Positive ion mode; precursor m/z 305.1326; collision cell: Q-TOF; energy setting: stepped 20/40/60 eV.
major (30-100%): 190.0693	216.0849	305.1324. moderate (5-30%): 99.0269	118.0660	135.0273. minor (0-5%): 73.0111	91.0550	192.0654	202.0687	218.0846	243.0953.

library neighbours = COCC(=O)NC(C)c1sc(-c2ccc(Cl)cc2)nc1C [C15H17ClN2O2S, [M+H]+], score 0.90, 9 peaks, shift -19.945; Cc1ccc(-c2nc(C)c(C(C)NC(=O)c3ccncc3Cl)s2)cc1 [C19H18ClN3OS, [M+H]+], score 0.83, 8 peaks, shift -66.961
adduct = [M+H]+
formula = C16H20N2O2S
rdbe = 8
smiles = COCC(=O)NC(C)c1sc(-c2ccc(C)cc2)nc1C
